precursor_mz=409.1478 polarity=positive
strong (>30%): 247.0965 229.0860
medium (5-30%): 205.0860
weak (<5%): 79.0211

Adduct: [M+H]+
Neutral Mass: 408.1420
Formula: C20H24O9
Fragments: 247.0965 C14H15O4+, 229.0860 C14H13O3+, 205.0860 C12H13O3+
Neutral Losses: C6H10O5 (an anhydrohexose) to 247.0965; C6H12O6 (a hexose) to 229.0860
Np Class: Polyketides; Naphthalenes
Smiles: COc1cc(OC2OC(CO)C(O)C(O)C2O)cc2cc(C)c(C(C)=O)c(O)c12
Name: Tinnevellin glucoside
Instrument: Orbitrap ID-X
Collision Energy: 30% (normalized)
